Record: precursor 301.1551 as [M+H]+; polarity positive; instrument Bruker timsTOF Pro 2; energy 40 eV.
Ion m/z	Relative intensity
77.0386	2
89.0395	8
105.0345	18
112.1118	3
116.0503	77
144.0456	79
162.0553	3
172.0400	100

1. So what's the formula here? C17H20N2O3
2. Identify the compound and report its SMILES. O=C(c1ncoc1-c1ccccc1)N1CCCCC(CO)C1
3. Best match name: [1-(5-phenyl-1,3-oxazole-4-carbonyl)azepan-3-yl]methanol
